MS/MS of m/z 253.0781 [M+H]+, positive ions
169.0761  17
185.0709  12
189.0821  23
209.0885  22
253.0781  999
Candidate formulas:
C12H10F2N2O2 (-0.8 ppm), C17H13Cl (+1.0 ppm), C7H11ClF2N6 (+2.6 ppm), C9H17ClN2O2S (+3.6 ppm), C14H14ClFO (-3.6 ppm); 11 CHNOPSFCl formulas within 5 ppm
Provide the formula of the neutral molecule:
C12H10F2N2O2
Rings/DBs:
8
Functional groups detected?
carboxylic acid; benzene ring; pyrazole
Annotated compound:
5-(difluoromethyl)-3-methyl-1-phenyl-1H-pyrazole-4-carboxylic acid
Structure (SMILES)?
Cc1nn(-c2ccccc2)c(C(F)F)c1C(=O)O
MS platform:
Orbitrap ID-X
Which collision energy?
NCE 20%
